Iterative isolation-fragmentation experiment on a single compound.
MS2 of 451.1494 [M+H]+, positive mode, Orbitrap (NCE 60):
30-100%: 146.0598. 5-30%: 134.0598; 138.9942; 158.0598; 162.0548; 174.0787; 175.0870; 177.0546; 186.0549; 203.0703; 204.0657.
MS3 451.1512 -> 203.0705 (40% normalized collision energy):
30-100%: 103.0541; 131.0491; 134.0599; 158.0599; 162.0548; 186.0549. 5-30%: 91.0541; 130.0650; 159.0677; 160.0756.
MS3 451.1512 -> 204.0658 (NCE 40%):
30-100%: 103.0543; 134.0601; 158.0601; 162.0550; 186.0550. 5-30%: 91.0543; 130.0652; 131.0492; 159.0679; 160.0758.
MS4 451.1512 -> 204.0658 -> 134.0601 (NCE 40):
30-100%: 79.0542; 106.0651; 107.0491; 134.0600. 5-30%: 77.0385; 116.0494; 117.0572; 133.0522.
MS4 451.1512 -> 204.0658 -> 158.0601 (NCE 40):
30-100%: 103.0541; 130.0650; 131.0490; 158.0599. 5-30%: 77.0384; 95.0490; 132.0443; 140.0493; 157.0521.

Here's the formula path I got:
C24H23N2O7+ -(C12H12N2O4)-> C12H11O3+
C24H23N2O7+ -(C13H13NO4)-> C11H10NO3+ -(C3H2O2)-> C8H8NO+
C24H23N2O7+ -(C13H13NO4)-> C11H10NO3+ -(CH2O2)-> C10H8NO+
What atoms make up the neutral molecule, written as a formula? C24H22N2O7. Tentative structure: c1(CC(NC(=O)C(C)Oc2ccc3c(C)cc(=O)oc3c2)C(=O)O)c[nH]c2ccc(O)cc12.
